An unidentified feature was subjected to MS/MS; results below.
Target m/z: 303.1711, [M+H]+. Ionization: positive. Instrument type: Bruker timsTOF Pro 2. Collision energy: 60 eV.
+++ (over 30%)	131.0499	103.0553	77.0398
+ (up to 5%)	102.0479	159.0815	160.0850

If [M+H]+ is correct, the neutral compound is 303.1711 - 1.0073 = 302.1638 Da.
Of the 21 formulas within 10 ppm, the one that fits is C17H22N2O3 (+2.6 ppm, RDBE 8).
Which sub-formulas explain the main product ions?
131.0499 C9H7O+, loss of C8H16N2O2
103.0553 C8H7+, loss of C9H16N2O3
102.0479 C8H6+, loss of C9H17N2O3
77.0398 C6H5+, loss of C11H18N2O3; phenyl
Fragment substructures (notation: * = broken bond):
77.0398 *c1ccc(*)cc1
Structure: CNC(=O)C1CN(C(=O)c2ccc(C3CCC3)cc2)CCO1 (C17H22N2O3).
